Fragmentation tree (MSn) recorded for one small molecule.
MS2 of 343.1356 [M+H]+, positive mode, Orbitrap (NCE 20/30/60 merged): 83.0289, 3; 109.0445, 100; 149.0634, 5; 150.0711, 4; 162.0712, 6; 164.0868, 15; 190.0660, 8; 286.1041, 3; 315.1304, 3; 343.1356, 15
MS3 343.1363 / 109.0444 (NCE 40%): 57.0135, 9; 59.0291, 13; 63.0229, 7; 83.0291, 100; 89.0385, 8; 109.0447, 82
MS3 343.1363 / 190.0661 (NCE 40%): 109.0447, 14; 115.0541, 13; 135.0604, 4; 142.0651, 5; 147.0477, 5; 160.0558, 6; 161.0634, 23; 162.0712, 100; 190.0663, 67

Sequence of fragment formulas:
C18H17F2N4O+, minus C11H11FN4O gives C7H6F+
Candidate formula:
C18H16F2N4O
Canonical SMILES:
Cc1ccc(F)cc1-n1nnc(C(=O)NCc2ccccc2F)c1C
